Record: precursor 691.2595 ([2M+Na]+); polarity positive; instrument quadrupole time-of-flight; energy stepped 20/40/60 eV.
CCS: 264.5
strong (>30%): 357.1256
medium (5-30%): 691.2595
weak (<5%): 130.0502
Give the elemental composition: C17H22N2O3S. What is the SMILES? COc1ccc(C(C)(C)C)cc1S(=O)(=O)Nc1ncccc1C.
